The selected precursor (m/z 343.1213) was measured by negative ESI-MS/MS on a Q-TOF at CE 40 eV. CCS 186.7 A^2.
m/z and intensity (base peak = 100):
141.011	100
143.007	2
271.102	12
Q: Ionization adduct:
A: [M-H]-
Q: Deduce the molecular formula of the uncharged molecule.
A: C19H21ClN2O2
Q: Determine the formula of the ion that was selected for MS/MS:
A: C19H20ClN2O2-
Q: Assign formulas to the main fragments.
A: 271.102 C16H16ClN2-, 141.011 C7H6ClO-
Q: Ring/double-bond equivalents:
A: 10
Q: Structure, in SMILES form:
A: Cc1cc(OC(C)C(=O)Nc2cccc3c2CNCC3)ccc1Cl
